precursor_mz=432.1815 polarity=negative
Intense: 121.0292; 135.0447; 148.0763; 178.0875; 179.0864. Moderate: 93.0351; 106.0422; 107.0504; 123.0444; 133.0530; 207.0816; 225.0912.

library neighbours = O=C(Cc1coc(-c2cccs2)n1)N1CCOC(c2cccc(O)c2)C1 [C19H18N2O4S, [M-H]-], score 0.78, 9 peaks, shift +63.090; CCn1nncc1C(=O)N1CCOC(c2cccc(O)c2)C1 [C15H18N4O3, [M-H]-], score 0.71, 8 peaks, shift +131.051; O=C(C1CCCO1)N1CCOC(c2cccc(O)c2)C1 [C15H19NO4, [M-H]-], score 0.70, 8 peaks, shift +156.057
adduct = [M+HCOO]-
formula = C25H25NO3
fragments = 178.0875 C10H12NO2-, 135.0447 C8H7O2-, 121.0292 C7H5O2-
smiles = O=C(CC(c1ccccc1)c1ccccc1)N1CCOC(c2cccc(O)c2)C1
instrument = Bruker timsTOF Pro 2
collision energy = 60 eV
ccs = 201.9
